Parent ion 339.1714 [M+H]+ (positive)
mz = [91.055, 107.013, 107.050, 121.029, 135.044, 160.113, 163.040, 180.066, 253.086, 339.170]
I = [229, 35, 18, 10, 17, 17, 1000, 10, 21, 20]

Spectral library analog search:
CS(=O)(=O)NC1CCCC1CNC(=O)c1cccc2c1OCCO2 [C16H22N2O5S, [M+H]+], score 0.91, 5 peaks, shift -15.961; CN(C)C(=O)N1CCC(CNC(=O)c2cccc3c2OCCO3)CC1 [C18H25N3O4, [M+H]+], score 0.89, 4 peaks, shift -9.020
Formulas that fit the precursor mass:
C20H22N2O3 (+3.2 ppm), C12H23F5N2O3 (+3.7 ppm), C11H27N6O2PS (-3.7 ppm), C15H31ClN2S2 (+7.1 ppm); 44 CHNOPSFCl formulas within 10 ppm
Elemental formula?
C20H22N2O3
Assign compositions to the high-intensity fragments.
163.040 C9H7O3+, 107.013 C6H3O2+, 91.055 C7H7+
Are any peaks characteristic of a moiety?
91.055 = benzyl/tropylium
Resolved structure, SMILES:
O=C(NC1CCN(Cc2ccccc2)C1)c1cccc2c1OCCO2
Instrument:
Bruker timsTOF Pro 2
CE:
40 eV
CCS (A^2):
183.9
